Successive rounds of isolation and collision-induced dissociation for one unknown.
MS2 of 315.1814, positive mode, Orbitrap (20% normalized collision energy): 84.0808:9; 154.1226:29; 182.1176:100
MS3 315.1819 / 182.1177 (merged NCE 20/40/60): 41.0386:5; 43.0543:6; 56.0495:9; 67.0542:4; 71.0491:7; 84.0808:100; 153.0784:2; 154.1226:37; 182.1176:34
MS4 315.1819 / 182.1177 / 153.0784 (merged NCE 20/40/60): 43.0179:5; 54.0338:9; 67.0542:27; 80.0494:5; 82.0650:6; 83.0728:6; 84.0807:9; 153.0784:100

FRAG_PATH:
C17H23N4O2+, minus C7H7N3 gives C10H16NO2+, minus C2H5 gives C8H11NO2+
{"adduct": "[M+H]+", "formula": "C17H22N4O2", "smiles": "O=C(Nc1nc2ccccc2[nH]1)C1CCCCN1C(=O)CCC"}
